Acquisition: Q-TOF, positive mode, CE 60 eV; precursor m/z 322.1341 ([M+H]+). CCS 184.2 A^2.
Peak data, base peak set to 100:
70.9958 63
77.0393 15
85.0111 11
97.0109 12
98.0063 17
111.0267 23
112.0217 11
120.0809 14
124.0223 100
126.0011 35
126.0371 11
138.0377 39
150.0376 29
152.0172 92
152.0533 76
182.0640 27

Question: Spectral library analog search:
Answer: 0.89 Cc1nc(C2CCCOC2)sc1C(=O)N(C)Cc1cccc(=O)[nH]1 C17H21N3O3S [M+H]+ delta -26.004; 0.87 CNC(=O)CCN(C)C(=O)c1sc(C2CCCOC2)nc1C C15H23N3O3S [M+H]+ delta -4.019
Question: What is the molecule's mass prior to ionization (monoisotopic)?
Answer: 321.1259
Question: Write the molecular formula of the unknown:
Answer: C14H19N5O2S
Question: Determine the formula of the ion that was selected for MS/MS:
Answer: C14H20N5O2S+
Question: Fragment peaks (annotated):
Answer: 152.0533 C8H10NS+; 152.0172 C7H6NOS+; 138.0377 C7H8NS+; 126.0011 C5H4NOS+; 124.0223 C6H6NS+
Question: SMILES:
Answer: Cc1nc(C2CCCOC2)sc1C(=O)NCc1nncn1C
